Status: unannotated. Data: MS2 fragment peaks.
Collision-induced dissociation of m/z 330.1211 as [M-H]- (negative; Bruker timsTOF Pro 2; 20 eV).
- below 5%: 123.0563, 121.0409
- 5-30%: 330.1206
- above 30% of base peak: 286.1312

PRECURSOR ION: C15H16N5O4-
FRAGMENTS: 286.1312 C14H16N5O2-, 123.0563 C6H7N2O-
FORMULA: C15H17N5O4
SMILES: c1cc(C(=O)O)cnc1C(=O)NC1CCCn2nc(COC)nc21
